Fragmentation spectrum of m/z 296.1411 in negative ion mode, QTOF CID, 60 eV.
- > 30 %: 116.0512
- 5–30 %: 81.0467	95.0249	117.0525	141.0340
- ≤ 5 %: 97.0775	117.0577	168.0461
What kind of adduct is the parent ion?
[M-H]-
Deduce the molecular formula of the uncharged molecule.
C17H19N3O2
Fragment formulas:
116.0512 C8H6N-; 95.0249 C4H3N2O-; 81.0467 C4H5N2-
Double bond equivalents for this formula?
10
Annotation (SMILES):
C#Cc1cccc(NC(=O)CCc2nc(C(C)(C)C)no2)c1
